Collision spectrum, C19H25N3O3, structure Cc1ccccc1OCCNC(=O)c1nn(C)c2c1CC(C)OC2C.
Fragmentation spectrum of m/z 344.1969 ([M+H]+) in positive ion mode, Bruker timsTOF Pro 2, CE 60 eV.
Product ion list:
    80.051 4
    94.066 4
    148.088 13
    149.072 100
    192.114 5
    193.099 12
CCS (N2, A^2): 188.2
